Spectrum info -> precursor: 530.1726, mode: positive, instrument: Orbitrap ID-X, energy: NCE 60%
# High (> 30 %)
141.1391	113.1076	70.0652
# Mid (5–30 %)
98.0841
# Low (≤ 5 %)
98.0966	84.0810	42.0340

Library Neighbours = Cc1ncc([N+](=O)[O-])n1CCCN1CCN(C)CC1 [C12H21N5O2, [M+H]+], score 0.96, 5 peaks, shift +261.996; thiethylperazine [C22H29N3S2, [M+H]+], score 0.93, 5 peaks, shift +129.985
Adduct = [M+H]+
Neutral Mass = 529.1647
Formula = C26H29Cl2N5O3
Class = Organoheterocyclic compounds > Quinolines and derivatives > Aminoquinolines and derivatives
Groups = methoxy; tertiary amine; aniline nitrogen; nitrile; benzene ring; pyridine; piperazine
Smiles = COc1cc(Nc2c(C#N)cnc3cc(OCCCN4CCN(C)CC4)c(OC)cc23)c(Cl)cc1Cl
Name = Bosutinib
